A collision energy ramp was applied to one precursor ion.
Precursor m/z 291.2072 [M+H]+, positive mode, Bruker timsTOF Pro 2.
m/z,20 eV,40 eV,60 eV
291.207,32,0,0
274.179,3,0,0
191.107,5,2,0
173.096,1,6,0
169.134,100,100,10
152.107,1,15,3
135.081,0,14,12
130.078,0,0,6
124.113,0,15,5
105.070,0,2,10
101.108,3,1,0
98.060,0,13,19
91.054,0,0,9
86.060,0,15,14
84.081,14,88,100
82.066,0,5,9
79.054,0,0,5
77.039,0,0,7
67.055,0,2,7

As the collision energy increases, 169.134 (C9H17N2O+) gives way to 84.081 (C5H10N+) as the dominant ion.
1. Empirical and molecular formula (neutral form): C17H26N2O2
2. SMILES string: Cc1ccc(OCCCC(=O)N2CCCC(N)C2)cc1C
3. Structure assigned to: 1-(3-aminopiperidin-1-yl)-4-(3,4-dimethylphenoxy)butan-1-one
